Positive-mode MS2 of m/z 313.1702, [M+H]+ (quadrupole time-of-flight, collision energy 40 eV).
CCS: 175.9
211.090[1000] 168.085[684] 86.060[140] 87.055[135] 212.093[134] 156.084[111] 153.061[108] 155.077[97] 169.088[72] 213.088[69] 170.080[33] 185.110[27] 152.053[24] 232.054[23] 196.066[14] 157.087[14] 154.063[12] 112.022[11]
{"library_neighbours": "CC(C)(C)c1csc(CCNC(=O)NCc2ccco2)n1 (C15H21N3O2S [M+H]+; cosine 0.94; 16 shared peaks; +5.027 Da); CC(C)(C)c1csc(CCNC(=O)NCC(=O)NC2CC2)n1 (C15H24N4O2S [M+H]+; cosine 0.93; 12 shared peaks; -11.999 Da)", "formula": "C14H24N4O2S", "smiles": "CC(=O)NCCNC(=O)NCCc1nc(C(C)(C)C)cs1"}
